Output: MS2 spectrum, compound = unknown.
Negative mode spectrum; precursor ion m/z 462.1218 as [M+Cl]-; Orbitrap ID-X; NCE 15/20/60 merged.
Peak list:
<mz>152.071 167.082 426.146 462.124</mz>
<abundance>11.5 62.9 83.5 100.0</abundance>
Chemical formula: C20H21F4N3O3. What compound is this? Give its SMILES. O=C(NCC1(c2cc(F)cc(C(F)(F)F)c2)CC1)Nc1cc(C2CCOCC2)on1.
